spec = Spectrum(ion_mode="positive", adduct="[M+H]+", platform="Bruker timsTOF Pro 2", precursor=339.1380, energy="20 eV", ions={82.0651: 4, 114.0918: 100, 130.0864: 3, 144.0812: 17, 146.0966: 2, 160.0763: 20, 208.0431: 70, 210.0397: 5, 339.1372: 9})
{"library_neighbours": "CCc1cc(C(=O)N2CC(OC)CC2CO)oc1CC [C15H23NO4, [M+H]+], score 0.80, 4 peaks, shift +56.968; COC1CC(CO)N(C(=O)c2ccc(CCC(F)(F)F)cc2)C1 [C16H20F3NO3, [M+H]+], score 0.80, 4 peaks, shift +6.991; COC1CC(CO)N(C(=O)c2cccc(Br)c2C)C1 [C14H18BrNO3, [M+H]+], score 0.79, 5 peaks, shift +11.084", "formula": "C16H22N2O4S", "smiles": "COC1CC(CO)N(S(=O)(=O)c2c(C)n(C)c3ccccc23)C1"}
